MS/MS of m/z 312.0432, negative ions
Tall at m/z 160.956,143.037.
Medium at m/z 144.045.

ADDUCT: [M-H]-
CANDIDATE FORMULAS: C16H12NO4P (+0.3 ppm), C17H12ClNO3 (-0.3 ppm), C11H13ClN5O2P (+3.0 ppm), C12H15ClF3NOS (-3.3 ppm), C14H13ClFNO4 (-4.0 ppm); 33 CHNOPSFCl formulas within 5 ppm
FORMULA: C17H12ClNO3
FRAGMENTS: 144.045 C9H6NO-; 143.037 C9H5NO-
SMILES: O=C(OCc1ccc(Cl)cc1)c1cc(=O)[nH]c2ccccc12
INSTRUMENT: Orbitrap ID-X
COLLISION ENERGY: 45% (normalized)
